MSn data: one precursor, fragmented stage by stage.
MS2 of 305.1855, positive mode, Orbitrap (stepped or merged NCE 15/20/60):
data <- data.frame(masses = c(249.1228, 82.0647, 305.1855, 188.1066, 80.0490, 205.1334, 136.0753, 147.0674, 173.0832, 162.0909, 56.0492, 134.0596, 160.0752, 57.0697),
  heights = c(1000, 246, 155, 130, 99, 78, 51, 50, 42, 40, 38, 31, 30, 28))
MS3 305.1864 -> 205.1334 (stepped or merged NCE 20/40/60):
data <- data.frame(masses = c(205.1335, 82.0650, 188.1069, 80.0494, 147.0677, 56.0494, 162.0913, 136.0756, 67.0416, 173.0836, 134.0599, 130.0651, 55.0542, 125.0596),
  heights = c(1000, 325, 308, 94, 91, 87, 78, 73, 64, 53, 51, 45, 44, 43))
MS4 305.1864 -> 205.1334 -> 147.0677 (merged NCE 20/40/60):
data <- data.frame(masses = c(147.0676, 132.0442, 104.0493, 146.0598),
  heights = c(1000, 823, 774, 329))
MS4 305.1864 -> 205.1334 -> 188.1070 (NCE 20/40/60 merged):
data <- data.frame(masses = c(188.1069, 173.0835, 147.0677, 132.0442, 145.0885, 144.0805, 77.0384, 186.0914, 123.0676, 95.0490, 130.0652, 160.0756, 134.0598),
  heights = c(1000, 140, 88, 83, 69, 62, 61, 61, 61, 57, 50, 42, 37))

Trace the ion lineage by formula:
C17H25N2O3+ -(C5H8O2)-> C12H17N2O+ -(C3H8N)-> C9H9NO+
C17H25N2O3+ -(C5H8O2)-> C12H17N2O+ -(H3N)-> C12H14NO+
Identify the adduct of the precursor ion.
[M+H]+
Elemental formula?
C17H24N2O3
Connectivity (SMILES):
COc1cccc(N2CC3CC2CN3C(=O)OC(C)(C)C)c1
